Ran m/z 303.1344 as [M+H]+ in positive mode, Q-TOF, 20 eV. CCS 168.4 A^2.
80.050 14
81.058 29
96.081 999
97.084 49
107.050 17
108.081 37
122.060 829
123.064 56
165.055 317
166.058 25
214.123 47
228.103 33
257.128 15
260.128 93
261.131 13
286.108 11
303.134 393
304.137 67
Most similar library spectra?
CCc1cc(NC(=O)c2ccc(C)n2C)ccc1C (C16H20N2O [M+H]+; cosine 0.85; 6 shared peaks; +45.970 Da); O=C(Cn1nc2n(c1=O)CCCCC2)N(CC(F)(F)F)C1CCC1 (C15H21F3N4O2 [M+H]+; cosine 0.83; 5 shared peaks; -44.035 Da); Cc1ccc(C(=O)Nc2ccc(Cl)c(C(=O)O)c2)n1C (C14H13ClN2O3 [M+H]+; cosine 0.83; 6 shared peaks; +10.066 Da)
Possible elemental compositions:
C16H18N2O4 (+1.5 ppm), C12H25F2O2PS (-3.2 ppm), C11H18F4N2O3 (+5.9 ppm), C11H24F2N2OS2 (-8.9 ppm); 41 CHNOPSFCl formulas within 10 ppm
Which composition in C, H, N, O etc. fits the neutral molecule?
C16H18N2O4
Fragment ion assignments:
165.055 C9H9O3+; 122.060 C7H8NO+; 96.081 C6H10N+
Neutral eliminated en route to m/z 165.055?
C7H10N2O
Library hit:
2-(3-{[(1,5-dimethyl-1H-pyrrol-2-yl)formamido]methyl}phenoxy)acetic acid
Identify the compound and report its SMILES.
Cc1ccc(C(=O)NCc2cccc(OCC(=O)O)c2)n1C
